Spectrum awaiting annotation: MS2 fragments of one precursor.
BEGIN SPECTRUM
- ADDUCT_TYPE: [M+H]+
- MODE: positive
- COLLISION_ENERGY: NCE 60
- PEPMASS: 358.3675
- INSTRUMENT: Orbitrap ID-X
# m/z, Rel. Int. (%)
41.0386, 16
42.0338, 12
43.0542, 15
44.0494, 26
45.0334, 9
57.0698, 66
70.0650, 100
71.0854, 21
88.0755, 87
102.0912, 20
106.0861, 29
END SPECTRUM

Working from [M+H]+: M = 358.3675 - 1.0073 = 357.3602 Da.
There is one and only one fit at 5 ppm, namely C22H47NO2 (error -1.3 ppm, RDBE 0).
Assign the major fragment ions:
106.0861 C4H12NO2+, loss of C18H36
102.0912 C5H12NO+, loss of C17H36O
88.0755 C4H10NO+, loss of C18H38O
71.0854 C5H11+, loss of C17H37NO2
70.0650 C4H8N+, loss of C18H40O2
57.0698 C4H9+, loss of C18H39NO2; butyl cation
44.0494 C2H6N+, loss of C20H42O2
Candidate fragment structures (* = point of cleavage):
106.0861 *N(CCO)CCO
71.0854 *CCCCC
57.0698 *CCCC
To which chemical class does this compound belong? Amines
It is Stearyldiethanolamine, C22H47NO2; SMILES string CCCCCCCCCCCCCCCCCCN(CCO)CCO.
